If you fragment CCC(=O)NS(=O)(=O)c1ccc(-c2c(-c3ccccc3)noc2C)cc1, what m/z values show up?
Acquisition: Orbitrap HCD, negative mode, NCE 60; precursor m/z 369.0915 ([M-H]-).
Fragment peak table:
mass  int  ion
41.9983  0.202  CNO-
63.9622  0.026  O2S-
72.0452  0.179  C3H6NO-
118.0297  0.025
118.0661  0.178  C8H8N-
119.0500  1.000
130.0296  0.085
144.0452  0.125  C9H6NO-
144.0690  0.027
145.0530  0.226  C9H7NO-
173.0478  0.234
183.0560  0.022
191.0736  0.023
192.0814  0.218  C14H10N-
207.0685  0.152
234.0918  0.075  C16H12NO-
